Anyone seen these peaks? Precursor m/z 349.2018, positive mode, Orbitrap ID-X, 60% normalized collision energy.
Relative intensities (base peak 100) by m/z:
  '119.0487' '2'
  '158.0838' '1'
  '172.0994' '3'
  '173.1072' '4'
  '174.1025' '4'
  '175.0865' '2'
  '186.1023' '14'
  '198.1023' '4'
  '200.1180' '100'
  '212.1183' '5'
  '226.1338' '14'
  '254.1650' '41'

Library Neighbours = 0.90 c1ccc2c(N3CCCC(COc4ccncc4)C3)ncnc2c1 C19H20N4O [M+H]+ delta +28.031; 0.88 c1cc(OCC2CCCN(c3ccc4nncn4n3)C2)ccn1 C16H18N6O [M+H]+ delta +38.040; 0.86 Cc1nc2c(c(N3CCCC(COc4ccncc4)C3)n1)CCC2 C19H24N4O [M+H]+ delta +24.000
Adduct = [M+H]+
Formula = C21H24N4O
Fragments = 254.1650 C16H20N3+; 226.1338 C14H16N3+; 212.1183 C13H14N3+; 200.1180 C12H14N3+; 186.1023 C11H12N3+
Smiles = Cc1cc(C)c2ccc(N3CCCC(COc4ccncc4)C3)nc2n1
Name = 2,4-dimethyl-7-{3-[(pyridin-4-yloxy)methyl]piperidin-1-yl}-1,8-naphthyridine
